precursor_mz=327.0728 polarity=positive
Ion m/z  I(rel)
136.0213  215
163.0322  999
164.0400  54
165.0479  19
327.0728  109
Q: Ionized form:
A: [M+H]+
Q: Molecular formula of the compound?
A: C16H14N4S2
Q: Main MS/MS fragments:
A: 164.0400 C8H8N2S+, 163.0322 C8H7N2S+, 136.0213 C7H6NS+
Q: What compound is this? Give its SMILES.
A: c1ccc2c(c1)N=C(NNC1=Nc3ccccc3SC1)CS2
Q: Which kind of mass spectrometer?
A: Orbitrap ID-X
Q: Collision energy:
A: NCE 30
